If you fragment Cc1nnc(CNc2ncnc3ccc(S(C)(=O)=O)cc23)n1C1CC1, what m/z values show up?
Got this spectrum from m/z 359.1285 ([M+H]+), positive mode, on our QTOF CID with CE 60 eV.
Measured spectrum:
strong (>30%): 157.0640
medium (5-30%): 236.0495 [C10H10N3O2S+] 145.0641 130.0535 [C8H6N2+] 136.0874 [C7H10N3+] 156.0570 [C9H6N3+]
weak (<5%): 103.0427 78.0354
